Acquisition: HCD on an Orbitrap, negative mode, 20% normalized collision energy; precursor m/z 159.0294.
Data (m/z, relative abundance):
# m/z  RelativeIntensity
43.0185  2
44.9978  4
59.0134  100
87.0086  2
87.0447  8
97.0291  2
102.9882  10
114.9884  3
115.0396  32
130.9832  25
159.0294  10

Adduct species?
[M-H]-
What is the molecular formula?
C6H8O5
Which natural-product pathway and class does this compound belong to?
Fatty acids > Fatty Acids and Conjugates
What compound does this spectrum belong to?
2-Oxoadipic acid
Any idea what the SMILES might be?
O=C(O)CCCC(=O)C(=O)O
